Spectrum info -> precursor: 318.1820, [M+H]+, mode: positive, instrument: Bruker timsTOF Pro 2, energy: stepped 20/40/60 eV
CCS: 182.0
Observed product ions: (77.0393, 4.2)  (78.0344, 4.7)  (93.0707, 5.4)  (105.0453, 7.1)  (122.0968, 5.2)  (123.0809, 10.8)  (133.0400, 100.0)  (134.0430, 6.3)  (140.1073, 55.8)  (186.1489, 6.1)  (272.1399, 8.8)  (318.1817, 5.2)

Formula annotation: C17H23N3O3. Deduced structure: CCOC1CC(NC(=O)c2cc(C#N)[nH]c2C)C12CCOCC2.
